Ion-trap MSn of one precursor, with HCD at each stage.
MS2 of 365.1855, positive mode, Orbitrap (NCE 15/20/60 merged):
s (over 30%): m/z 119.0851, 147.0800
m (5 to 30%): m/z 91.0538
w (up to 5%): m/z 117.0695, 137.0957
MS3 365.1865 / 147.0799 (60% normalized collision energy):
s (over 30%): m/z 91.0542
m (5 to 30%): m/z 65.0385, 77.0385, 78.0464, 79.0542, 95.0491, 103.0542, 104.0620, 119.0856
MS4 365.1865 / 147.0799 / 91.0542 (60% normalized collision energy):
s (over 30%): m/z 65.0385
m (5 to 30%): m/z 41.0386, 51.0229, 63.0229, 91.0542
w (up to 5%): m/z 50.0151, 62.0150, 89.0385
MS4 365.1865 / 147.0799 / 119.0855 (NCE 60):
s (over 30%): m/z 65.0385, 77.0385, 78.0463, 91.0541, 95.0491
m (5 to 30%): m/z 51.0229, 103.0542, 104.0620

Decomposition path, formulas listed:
C22H25N2O3+, minus C12H14N2O2 gives C10H11O+, minus C3H4O gives C7H7+
C22H25N2O3+, minus C12H14N2O2 gives C10H11O+, minus CO gives C9H11+
ADDUCT: [M+H]+
FORMULA: C22H24N2O3
SMILES: COC(=O)C(Cc1c[nH]c2ccccc12)NC(=O)c1c(C)cc(C)cc1C
